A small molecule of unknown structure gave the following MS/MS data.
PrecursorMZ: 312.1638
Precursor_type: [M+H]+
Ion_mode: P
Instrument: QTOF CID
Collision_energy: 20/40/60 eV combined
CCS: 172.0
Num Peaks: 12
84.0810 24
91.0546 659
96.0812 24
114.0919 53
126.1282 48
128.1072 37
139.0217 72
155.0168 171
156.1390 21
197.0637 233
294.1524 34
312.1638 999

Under [M+H]+, neutral M equals 312.1638 - 1.0073 = 311.1565 Da.
The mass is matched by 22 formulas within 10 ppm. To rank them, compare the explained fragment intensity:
C16H25NO3S +3.2 ppm, 100%
C14H19F2N5O +2.4 ppm, 92%
C17H18FN5 +6.1 ppm, 84%
C13H21N5O4 -9.1 ppm, 63%
Top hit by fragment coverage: C16H25NO3S [+3.2 ppm, RDBE 5]
Fragment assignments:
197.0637 C10H13O2S+, loss of C6H13NO
155.0168 C7H7O2S+, loss of C9H19NO
139.0217 C7H7OS+, loss of C9H19NO2
128.1072 C7H14NO+, loss of C9H12O2S
126.1282 C8H16N+, loss of C8H10O3S
114.0919 C6H12NO+, loss of C10H14O2S
91.0546 C7H7+, loss of C9H19NO3S
Fragmentation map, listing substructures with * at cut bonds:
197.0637 *CCCS(=O)(=O)c1cccc(C)c1
155.0168 *S(=O)(=O)c1cccc(C)c1
128.1072 *CN1CCCCC1CO
114.0919 *N1CCCCC1CO
Here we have [(2R)-1-[3-(3-methylbenzenesulfonyl)propyl]piperidin-2-yl]methanol, C16H25NO3S, whose SMILES is Cc1cccc(S(=O)(=O)CCCN2CCCCC2CO)c1.
